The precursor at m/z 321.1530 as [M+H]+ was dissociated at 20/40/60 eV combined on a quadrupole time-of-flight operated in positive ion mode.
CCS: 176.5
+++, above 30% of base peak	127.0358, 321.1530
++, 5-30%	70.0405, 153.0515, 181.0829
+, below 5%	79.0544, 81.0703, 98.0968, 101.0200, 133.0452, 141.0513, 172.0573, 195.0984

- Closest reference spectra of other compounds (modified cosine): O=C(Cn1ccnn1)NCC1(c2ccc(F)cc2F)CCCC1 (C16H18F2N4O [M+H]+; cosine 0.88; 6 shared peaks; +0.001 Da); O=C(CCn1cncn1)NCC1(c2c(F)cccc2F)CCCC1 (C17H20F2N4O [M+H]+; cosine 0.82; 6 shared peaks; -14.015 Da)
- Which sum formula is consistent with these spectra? C16H18F2N4O
- Formula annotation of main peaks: 181.0829 C11H11F2+, 153.0515 C9H7F2+, 127.0358 C7H5F2+
- Which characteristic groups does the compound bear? amide, benzene ring, aryl fluoride
- Assigned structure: O=C(Cn1cncn1)NCC1(c2c(F)cccc2F)CCCC1
